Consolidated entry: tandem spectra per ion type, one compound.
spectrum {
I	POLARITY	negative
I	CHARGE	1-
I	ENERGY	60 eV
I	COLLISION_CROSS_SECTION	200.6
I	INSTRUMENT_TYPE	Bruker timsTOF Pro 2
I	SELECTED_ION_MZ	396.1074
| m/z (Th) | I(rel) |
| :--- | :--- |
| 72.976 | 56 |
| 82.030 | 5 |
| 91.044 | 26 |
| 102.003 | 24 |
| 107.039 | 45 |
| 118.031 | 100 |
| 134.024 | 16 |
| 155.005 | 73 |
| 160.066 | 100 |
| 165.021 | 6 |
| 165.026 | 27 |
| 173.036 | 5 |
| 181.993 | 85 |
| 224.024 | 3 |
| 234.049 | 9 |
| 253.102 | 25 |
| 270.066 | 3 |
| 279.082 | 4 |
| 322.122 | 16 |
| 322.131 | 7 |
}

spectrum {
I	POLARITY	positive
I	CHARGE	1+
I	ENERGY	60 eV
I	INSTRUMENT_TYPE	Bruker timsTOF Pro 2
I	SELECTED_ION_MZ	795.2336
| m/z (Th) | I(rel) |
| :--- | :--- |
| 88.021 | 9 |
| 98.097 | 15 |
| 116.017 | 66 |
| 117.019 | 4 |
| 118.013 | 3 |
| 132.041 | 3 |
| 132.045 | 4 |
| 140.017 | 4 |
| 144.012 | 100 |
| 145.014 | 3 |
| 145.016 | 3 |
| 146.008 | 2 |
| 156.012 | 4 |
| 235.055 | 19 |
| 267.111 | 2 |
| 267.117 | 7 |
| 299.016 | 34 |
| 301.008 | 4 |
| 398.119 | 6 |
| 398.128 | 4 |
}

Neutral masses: 397.1147 from 396.1074 as [M-H]-, 397.1132 from 795.2336 as [2M+H]+.
- From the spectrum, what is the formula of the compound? C17H23N3O4S2
- Product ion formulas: from the [M-H]- precursor, 181.993 C7H4NO3S-; 160.066 C9H8N2O-; 155.005 C6H5NO2S-; 118.031 C7H4NO-; 72.976 C2HOS-
- SMILES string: O=C(CN1CSCC1=O)Nc1ccc(S(=O)(=O)N2CCCCCC2)cc1
